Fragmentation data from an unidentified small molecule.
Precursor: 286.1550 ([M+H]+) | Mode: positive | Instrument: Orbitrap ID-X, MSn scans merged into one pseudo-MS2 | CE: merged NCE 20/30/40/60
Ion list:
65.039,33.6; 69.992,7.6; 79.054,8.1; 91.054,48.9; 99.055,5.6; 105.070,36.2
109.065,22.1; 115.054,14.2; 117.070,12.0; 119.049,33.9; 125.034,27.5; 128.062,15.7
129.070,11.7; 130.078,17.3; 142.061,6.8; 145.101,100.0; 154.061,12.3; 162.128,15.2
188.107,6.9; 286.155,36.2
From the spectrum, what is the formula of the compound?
C16H19N3O2
Structure, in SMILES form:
Cc1cc(NC(=O)N2CCC(c3ccccc3C)C2)no1
